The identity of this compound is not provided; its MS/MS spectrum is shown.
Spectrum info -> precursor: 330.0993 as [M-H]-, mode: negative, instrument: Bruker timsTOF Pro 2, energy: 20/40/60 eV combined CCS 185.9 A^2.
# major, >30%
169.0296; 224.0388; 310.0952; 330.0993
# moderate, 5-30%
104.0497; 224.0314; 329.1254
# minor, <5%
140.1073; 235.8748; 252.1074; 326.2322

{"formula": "C15H19F2NO3S", "smiles": "CCS(=O)(=O)c1ccc(CNC(=O)CC2CC(F)(F)C2)cc1"}
